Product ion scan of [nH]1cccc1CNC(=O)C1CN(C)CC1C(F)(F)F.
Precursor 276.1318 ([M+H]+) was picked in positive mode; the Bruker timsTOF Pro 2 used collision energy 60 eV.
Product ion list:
LOW ABUNDANCE (<5%)	180.063 [C7H9F3NO+], 168.064 [C6H9F3NO+], 114.036, 103.036 [C5H5F2+], 94.029 [C5H4NO+], 84.045 [C4H6NO+], 83.030, 78.035, 77.020 [C3H3F2+]
LESS ABUNDANT (5-30%)	150.053 [C6H7F3N+], 137.021 [C5H4F3O+], 132.063 [C6H8F2N+], 130.047, 91.036 [C4H5F2+], 82.066 [C5H8N+]
ABUNDANT (>30%)	152.069 [C6H9F3N+], 112.056 [C6H7FN+], 109.026 [C4H4F3+], 89.020 [C4H3F2+], 80.050
CCS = 160.1
